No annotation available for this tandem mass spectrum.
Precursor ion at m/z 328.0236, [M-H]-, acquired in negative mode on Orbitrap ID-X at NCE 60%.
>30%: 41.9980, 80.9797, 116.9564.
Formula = C14H16ClNO2S2
Smiles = OCCC(CCNC(=O)c1ccc(Cl)s1)c1cccs1
